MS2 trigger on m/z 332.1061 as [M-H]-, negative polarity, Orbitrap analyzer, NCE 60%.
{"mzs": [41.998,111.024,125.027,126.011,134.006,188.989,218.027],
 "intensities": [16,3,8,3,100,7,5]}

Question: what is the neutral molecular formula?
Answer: C16H19N3O3S
Question: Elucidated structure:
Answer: COC(=O)N1CCC(CNC(=O)c2ccc3ncsc3c2)CC1
